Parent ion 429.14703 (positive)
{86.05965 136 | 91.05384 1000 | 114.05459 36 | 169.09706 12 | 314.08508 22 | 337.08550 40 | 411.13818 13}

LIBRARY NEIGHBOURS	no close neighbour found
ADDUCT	[M+H]+
FORMULA	C22H24N2O5S
FRAGMENTS	337.08550 C15H17N2O5S+; 114.05459 C5H8NO2+; 91.05384 C7H7+; 86.05965 C4H8NO+
NEUTRAL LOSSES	C7H8 (toluene) to 337.08550
SMILES	CCN1C(C(=O)N2CCOCC2)=C(OCc2ccccc2)c2ccccc2S1(=O)=O
INSTRUMENT	Orbitrap ID-X
COLLISION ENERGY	NCE 20
